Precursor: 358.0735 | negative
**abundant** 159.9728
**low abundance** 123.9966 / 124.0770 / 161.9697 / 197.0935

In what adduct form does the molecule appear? [M-H]-. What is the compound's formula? C15H19Cl2N3O3. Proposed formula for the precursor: C15H18Cl2N3O3-. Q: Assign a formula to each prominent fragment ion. 159.9728 C6H4Cl2N-. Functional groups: amide, alcohol, tertiary amine, benzene ring, piperidine, aryl chloride. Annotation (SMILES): O=C(Nc1cc(Cl)ccc1Cl)C(C)N1CCCC(O)(C(N)=O)C1. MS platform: Bruker timsTOF Pro 2. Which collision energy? 40 eV. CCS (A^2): 179.5.
